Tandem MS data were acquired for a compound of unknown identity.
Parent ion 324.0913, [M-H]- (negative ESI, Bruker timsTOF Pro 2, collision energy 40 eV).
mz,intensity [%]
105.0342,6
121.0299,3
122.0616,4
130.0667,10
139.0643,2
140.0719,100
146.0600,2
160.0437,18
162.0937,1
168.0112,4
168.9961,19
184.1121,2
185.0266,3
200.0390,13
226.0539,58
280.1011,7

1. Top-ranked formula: C15H19NO5S
2. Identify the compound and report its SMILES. COCc1ccccc1S(=O)(=O)N1C2CCC1C(C(=O)O)C2
